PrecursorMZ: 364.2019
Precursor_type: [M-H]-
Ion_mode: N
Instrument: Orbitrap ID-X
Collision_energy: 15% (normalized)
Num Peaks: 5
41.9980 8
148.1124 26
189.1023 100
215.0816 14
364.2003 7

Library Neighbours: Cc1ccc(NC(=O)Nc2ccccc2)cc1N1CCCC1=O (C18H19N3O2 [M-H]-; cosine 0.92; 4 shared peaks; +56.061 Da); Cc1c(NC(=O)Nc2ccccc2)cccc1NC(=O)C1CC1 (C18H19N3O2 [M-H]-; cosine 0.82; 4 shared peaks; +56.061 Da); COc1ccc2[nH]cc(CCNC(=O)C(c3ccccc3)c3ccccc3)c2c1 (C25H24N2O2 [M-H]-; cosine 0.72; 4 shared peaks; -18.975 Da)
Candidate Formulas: C15H32FN5S2 (+2.4 ppm), C22H27N3O2 (-3.2 ppm), C15H32N3O5P (+3.3 ppm), C20H26F3N3 (+3.5 ppm); 17 CHNOPSFCl formulas within 5 ppm
Formula: C22H27N3O2
Groups: lactam, urea, benzene ring
Smiles: c1ccc(N2CC(CNC(=O)Nc3ccc(C(C)(C)C)cc3)CC2=O)cc1
